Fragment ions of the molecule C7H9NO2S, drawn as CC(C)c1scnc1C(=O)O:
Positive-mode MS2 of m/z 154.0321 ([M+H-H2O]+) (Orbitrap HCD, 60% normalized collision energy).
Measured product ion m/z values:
**M (5–30 %)** 41.0384 [C3H5+]; 42.0336; 46.9948; 53.0383; 67.0413; 70.9946; 82.0647; 84.0023; 86.0053 [C3H4NS+]; 99.0259; 126.0368 [C6H8NS+]
**S (> 30 %)** 44.9791; 55.0539; 58.9947; 65.0382
